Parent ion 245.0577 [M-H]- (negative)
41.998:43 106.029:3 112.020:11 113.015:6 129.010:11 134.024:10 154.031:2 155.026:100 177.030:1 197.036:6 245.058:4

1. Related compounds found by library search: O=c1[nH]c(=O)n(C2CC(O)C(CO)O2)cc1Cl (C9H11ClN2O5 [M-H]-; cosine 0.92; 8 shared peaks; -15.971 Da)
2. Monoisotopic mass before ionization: 246.0652
3. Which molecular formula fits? C9H11FN2O5
4. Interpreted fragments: 197.036 C8H6FN2O3-, 155.026 C6H4FN2O2-, 129.010 C4H2FN2O2-, 113.015 C4H2FN2O-, 41.998 CNO-
5. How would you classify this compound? Pyrimidine 2-deoxyribonucleosides
6. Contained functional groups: alcohol, pyrimidine, aryl fluoride
7. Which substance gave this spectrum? floxuridine
8. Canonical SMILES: O=c1[nH]c(=O)n(C2CC(O)C(CO)O2)cc1F
9. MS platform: Orbitrap ID-X
10. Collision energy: NCE 30%
